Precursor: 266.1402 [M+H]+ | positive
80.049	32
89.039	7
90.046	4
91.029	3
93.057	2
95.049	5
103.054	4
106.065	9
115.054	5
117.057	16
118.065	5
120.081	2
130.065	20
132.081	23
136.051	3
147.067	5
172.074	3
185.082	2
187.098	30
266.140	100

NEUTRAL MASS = 265.1327
CANDIDATE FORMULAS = C15H15N5 (+0.7 ppm), C7H16F5N5 (+1.3 ppm), C12H16FN5O (-3.6 ppm); 6 CHNOPSFCl formulas within 5 ppm
FORMULA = C15H15N5
FRAGMENTS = 187.098 C10H11N4+, 132.081 C9H10N+, 80.049 C5H6N+
GROUPS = nitrile; pyridine; pyrrolidine; pyrimidine
SMILES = Cc1cc(C#N)nc(N2CCCC2c2cccnc2)n1
INSTRUMENT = Orbitrap ID-X, MSn scans merged into one pseudo-MS2
COLLISION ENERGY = merged NCE 20/40/45/60
